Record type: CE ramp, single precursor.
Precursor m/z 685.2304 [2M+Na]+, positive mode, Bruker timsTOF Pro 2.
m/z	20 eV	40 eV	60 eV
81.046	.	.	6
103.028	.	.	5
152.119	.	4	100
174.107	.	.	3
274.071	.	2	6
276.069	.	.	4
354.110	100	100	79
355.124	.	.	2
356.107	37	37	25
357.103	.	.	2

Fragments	152.119 C8H14N3+
Formula	C16H18ClN5O
Smiles	CCCN(Cc1cc[nH]n1)Cc1nnc(-c2ccccc2Cl)o1
